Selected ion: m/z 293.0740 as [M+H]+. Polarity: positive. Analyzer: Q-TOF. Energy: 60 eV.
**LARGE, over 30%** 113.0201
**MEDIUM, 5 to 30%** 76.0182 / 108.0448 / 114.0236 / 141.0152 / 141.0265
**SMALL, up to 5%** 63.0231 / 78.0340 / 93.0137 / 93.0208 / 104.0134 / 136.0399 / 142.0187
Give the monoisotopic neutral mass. 292.0659. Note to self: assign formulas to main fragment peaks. 141.0152 C7H3F2O+; 113.0201 C6H3F2+; 108.0448 C6H6NO+; 93.0208 C5H3NO+; 76.0182 C5H2N+; 63.0231 C5H3+. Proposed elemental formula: C14H10F2N2O3. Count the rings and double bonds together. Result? 10. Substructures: ester, amide, methoxy, benzene ring, pyridine, aryl fluoride. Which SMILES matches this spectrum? COC(=O)c1ccnc(NC(=O)c2ccc(F)c(F)c2)c1.
